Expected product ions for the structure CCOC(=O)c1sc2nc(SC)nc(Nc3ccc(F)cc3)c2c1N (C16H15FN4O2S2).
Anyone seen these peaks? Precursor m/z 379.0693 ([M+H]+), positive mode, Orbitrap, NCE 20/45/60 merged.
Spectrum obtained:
379.0686 999
333.0273 789
260.0287 427
232.0338 217
290.0091 160
205.0229 105
257.0288 97
305.0326 64
285.0242 63
230.0180 55
111.0009 51
150.0585 48
351.0375 47
272.0526 44
278.0217 43
199.0537 37
122.0397 28
